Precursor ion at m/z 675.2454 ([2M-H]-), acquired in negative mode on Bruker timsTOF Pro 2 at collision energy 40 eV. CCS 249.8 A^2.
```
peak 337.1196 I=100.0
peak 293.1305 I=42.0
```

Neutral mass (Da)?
338.1267
Chemical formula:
C19H18N2O4
Major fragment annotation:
337.1196 C19H17N2O4-, 293.1305 C18H17N2O2-
Structure, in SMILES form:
O=C1CC(c2ccccc2)N(C(=O)c2ccc(C(=O)O)cc2)CCN1
